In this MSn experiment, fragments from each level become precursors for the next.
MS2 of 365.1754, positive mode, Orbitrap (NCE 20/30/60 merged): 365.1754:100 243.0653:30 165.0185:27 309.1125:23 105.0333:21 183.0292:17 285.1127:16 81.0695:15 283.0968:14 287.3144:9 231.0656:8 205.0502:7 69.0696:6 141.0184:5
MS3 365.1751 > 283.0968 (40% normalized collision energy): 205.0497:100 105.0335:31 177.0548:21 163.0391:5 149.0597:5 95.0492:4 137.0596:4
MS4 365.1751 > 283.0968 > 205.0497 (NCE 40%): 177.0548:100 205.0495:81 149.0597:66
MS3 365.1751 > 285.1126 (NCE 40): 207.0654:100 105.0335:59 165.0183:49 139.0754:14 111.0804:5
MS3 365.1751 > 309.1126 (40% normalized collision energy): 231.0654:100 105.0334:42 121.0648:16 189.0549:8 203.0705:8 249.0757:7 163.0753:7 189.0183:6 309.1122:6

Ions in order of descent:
C23H25O4+ -(C6H10)-> C17H15O4+
C23H25O4+ -(C6H8)-> C17H17O4+
C23H25O4+ -(C4H8)-> C19H17O4+
Precursor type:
[M+H]+
Give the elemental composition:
C23H24O4
What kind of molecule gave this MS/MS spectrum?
Benzene and substituted derivatives / Benzophenones
Translate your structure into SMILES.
CC12CCC3C1C(c1c(cc(O)c(C(=O)c4ccccc4)c1O)O2)C3(C)C
Which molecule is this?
Clusiacyclol A
